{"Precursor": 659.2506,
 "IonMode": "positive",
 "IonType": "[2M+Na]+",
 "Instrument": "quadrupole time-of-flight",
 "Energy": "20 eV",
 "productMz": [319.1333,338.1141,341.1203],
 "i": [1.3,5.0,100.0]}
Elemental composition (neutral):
C13H17F3N4O2
State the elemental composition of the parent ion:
C26H34F6N8NaO4+
